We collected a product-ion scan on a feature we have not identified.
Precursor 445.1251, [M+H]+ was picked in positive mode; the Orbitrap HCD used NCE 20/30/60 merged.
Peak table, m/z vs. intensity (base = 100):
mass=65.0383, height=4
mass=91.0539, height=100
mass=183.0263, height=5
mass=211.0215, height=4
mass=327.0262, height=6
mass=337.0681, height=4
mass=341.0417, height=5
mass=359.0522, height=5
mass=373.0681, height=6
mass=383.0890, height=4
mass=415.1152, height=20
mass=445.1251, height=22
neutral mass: 444.1177
precursor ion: C22H25N2O4S2+
neutral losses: CH2O (formaldehyde) to 415.1152
diagnostic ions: 91.0539 = benzyl/tropylium
formula: C22H24N2O4S2
groups: ester; methoxy; thioether; benzene ring; thiophene; pyrimidine
smiles: CCC1(C)Cc2c(sc3nc(SCC(=O)OC)n(Cc4ccccc4)c(=O)c23)CO1
